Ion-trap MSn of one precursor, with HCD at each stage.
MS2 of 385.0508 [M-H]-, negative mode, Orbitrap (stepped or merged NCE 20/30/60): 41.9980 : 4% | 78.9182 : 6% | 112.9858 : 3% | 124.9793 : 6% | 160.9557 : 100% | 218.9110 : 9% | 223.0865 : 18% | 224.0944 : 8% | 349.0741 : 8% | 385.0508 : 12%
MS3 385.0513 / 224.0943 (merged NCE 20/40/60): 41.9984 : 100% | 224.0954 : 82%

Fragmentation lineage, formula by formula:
C20H15Cl2N2O2-, minus C6H3Cl2O gives C14H12N2O-
Empirical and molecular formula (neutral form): C20H16Cl2N2O2. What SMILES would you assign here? O=C(NCc1ccccn1)c1ccc(COc2cc(Cl)ccc2Cl)cc1.
